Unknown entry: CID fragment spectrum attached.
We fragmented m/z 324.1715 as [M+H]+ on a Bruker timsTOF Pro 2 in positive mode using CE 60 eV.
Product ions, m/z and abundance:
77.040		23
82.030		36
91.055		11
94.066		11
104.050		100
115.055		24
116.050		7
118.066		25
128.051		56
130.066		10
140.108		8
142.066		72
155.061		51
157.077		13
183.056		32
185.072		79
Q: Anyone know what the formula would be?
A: C19H21N3O2
Q: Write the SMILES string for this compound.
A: O=C(c1cnc(-c2ccccc2)nc1)N1CCC2(CCOCC2)C1
